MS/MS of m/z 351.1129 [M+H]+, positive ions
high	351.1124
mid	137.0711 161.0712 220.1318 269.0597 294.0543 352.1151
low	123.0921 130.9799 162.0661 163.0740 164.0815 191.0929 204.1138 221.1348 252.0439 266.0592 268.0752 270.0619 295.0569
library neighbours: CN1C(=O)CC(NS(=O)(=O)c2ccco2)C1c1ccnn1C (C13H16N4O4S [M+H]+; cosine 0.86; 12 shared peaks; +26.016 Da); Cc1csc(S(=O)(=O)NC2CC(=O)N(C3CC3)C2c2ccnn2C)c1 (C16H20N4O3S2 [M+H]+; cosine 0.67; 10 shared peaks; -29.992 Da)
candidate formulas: C15H15F5N2O2 (+0.7 ppm), C12H19FN4O5S (-1.1 ppm), C15H18N4O4S (+2.1 ppm), C21H19O3P (-4.4 ppm), C8H21ClFN6O4P (+6.2 ppm); 103 CHNOPSFCl formulas within 10 ppm
formula: C15H18N4O4S
smiles: Cn1nccc1C1C(NS(=O)(=O)c2ccco2)CC(=O)N1C1CC1
instrument: Bruker timsTOF Pro 2
collision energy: 20 eV
ccs: 179.4
